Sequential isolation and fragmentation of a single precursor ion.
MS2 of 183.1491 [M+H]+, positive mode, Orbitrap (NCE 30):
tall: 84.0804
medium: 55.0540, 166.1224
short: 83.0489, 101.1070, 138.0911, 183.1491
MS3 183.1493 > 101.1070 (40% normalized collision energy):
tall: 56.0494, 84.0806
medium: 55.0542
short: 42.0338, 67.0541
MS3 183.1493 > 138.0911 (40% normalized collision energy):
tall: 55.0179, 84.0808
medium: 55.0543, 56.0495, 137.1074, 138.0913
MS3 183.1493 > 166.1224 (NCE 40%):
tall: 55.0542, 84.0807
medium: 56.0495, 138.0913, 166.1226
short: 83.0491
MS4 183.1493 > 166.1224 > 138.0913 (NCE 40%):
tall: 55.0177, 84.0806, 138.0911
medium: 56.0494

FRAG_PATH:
C10H19N2O+ -(C5H6O)-> C5H13N2+
C10H19N2O+ -(C2H7N)-> C8H12NO+
C10H19N2O+ -(H3N)-> C10H16NO+ -(C2H4)-> C8H12NO+
Formula: C10H18N2O
Smiles: C1CC(C(=O)N2CCCC(N)C2)C1
